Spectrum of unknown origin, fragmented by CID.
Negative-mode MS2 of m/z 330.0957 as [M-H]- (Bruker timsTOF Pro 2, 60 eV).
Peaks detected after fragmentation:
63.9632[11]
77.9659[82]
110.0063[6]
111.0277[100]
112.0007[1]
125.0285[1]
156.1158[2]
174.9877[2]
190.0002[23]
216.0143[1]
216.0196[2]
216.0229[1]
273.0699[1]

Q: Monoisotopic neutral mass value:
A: 331.1024
Q: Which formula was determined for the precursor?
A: C13H20N3O3S2-
Q: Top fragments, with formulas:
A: 190.0002 C6H8NO2S2-, 111.0277 C6H7S-, 77.9659 NO2S-, 63.9632 O2S-
Q: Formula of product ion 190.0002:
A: C6H8NO2S2-
Q: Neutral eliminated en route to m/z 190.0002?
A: C7H12N2O
Q: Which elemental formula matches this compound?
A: C13H21N3O3S2
Q: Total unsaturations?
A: 5
Q: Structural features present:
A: amide; tertiary amine; sulfonamide; piperidine; thiophene
Q: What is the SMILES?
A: c1(S(=O)(=O)NC2CCN(CC(N)=O)CC2)ccc(CC)s1
